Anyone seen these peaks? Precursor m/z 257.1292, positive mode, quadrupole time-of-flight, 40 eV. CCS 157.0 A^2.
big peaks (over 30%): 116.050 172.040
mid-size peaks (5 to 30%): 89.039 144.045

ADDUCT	[M+H]+
NEUTRAL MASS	256.1212
PRECURSOR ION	C15H17N2O2+
NEUTRAL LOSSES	C5H11N (piperidine) to 172.040
FORMULA	C15H16N2O2
SMILES	O=C(c1cccc2ccc(O)nc12)N1CCCCC1
